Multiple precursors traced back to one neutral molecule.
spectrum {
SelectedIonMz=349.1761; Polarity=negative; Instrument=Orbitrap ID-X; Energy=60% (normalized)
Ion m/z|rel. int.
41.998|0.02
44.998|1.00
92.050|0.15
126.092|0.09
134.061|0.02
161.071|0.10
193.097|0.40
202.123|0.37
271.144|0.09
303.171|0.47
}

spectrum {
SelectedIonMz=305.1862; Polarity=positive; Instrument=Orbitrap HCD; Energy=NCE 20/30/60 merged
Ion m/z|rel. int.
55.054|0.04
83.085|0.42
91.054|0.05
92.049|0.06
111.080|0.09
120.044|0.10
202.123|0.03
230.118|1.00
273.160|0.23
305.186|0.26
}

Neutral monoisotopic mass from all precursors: 304.1779 from 349.1761 as [M+HCOO]-, 304.1789 from 305.1862 as [M+H]+.
1. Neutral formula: C17H24N2O3
2. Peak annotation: from the [M+HCOO]- precursor, 303.171 C17H23N2O3-, 202.123 C13H16NO-, 193.097 C10H13N2O2-, 161.071 C9H9N2O-, 92.050 C6H6N-
3. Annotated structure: O=C(NCCOC)c1cccc(NC(=O)C2CCCCC2)c1
